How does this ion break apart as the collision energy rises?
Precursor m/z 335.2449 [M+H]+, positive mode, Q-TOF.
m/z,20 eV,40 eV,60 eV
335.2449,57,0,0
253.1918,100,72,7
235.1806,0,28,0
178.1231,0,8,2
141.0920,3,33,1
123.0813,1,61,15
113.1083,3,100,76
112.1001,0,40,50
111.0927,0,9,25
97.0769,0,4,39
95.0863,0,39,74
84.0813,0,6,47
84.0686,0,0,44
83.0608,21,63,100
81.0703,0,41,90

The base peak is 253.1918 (C14H25N2O2+) when the collision energy is low and 83.0608 (C4H7N2+) when it is high.
Q: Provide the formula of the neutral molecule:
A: C18H30N4O2
Q: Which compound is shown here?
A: 1-[4-ethyl-3-(1-methyl-1H-imidazol-2-yl)piperazin-1-yl]-3-(5-methyloxolan-2-yl)propan-1-one
Q: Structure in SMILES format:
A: CCN1CCN(C(=O)CCC2CCC(C)O2)CC1c1nccn1C
